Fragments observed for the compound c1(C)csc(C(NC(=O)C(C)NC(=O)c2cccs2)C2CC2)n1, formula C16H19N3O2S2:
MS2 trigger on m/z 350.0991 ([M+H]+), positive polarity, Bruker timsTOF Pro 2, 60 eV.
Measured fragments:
TALL: m/z 110.9903 [C5H3OS+], 137.0299 [C7H7NS+], 150.0379 [C8H8NS+], 152.0533 [C8H10NS+]
MEDIUM: m/z 112.0220 [C5H6NS+], 113.0295 [C5H7NS+], 118.0652, 119.0731, 136.0224 [C7H6NS+], 139.0261
SHORT: m/z 72.0030, 80.0495 [C5H6N+]
Collision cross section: 177.8
